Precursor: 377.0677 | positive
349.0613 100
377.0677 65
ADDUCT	[M+H]+
NEUTRAL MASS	376.0606
CANDIDATE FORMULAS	C17H11F3N4OS (-0.4 ppm), C13H23Cl2O6P (-1.3 ppm), C16H9N8O2P (+4.8 ppm); 88 CHNOPSFCl formulas within 5 ppm
FORMULA	C17H11F3N4OS
RDBE	13
SMILES	Cc1cc(C)c2c(n1)sc1c(=O)n(-c3cccc(C(F)(F)F)c3)nnc12
INSTRUMENT	Orbitrap ID-X
COLLISION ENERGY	NCE 20
